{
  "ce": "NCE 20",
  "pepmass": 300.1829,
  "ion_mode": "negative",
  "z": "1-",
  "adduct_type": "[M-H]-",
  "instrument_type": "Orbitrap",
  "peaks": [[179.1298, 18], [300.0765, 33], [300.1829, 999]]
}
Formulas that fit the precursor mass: C16H23N5O (-0.3 ppm), C8H25ClFN9 (-1.2 ppm), C11H23F4N5 (+4.0 ppm), C13H24FN5O2 (-4.1 ppm), C15H27NO5 (+4.2 ppm); 6 CHNOPSFCl formulas within 5 ppm. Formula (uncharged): C16H23N5O. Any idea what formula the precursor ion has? C16H22N5O-. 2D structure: CC(C(=O)Nc1n[nH]c(CCC2CCCC2)n1)n1cccc1.
